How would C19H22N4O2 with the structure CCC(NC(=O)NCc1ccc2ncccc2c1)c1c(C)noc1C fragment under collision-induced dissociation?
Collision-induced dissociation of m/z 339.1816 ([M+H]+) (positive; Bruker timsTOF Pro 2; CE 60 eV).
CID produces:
115.0547 -> 29 / 129.0578 -> 38 = C9H7N+ / 130.0657 -> 86 = C9H8N+ / 141.0580 -> 23 = C10H7N+ / 142.0657 -> 184 = C10H8N+ / 143.0734 -> 999 = C10H9N+ / 157.0766 -> 77 = C10H9N2+ / 159.0923 -> 44 = C10H11N2+ / 185.0717 -> 461 = C11H9N2O+
Collision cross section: 174.7
